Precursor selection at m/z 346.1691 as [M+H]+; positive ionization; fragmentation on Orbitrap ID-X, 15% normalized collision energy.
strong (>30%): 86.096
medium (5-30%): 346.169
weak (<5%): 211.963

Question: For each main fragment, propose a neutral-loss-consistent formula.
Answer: 86.096 C5H12N+
Question: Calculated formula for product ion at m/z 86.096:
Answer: C5H12N+
Question: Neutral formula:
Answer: C17H23N5OS
Question: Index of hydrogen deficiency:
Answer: 9
Question: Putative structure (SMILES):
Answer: CCC(Oc1ccccc1)c1nn2c(CN(CC)CC)nnc2s1
